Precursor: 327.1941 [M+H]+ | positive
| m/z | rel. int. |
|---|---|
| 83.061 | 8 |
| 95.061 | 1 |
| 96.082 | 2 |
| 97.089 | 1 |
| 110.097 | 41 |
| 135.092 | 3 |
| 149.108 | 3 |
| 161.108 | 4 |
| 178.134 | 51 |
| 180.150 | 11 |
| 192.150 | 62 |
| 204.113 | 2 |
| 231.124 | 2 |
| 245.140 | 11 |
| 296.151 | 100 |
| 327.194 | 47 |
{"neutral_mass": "326.1855", "formula": "C17H22N6O", "precursor_ion": "C17H23N6O+", "neutral_losses": "CH5N (methylamine) to 296.151", "smiles": "CN1CCCC(CNC(=O)c2cc(C#N)c[nH]2)C1c1ccnn1C", "instrument": "Bruker timsTOF Pro 2", "collision_energy": "20 eV", "ccs": "187.3"}
